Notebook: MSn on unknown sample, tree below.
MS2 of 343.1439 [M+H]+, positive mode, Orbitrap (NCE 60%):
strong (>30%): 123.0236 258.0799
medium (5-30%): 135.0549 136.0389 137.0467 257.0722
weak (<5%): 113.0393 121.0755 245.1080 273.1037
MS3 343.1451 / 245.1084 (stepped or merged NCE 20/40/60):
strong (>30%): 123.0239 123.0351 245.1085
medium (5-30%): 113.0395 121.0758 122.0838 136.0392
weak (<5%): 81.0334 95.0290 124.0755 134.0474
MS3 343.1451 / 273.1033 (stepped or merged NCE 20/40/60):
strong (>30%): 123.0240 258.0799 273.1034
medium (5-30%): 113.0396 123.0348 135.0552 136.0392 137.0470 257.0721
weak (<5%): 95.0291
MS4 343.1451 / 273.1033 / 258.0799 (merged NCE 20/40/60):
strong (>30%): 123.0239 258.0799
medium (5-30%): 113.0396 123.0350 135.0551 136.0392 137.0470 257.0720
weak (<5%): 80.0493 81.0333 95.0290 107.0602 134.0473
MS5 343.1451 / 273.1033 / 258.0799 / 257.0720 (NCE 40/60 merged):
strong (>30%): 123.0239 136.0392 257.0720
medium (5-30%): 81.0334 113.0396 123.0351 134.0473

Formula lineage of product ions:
C19H20FN2O3+, minus C5H6O2 gives C14H14FN2O+
C19H20FN2O3+, minus C4H6O gives C15H14FN2O2+, minus CH3 gives C14H11FN2O2+, minus H gives C14H10FN2O2+
Which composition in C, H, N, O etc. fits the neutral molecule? C19H19FN2O3. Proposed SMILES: CN1C(=O)C(C)(C)COc2cc(NC(=O)c3cccc(F)c3)ccc21.
